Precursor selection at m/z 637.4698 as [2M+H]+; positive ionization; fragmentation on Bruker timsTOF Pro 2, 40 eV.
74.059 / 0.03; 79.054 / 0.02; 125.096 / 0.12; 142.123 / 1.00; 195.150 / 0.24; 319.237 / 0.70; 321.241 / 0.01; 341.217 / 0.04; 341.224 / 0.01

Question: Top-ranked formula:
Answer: C19H30N2O2
Question: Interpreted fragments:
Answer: 319.237 C19H31N2O2+, 195.150 C11H19N2O+, 142.123 C8H16NO+, 125.096 C8H13O+
Question: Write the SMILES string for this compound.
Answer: O=C(NC1CCOC2(CCC2)C1)NC1CC2CC1C1CCCC21
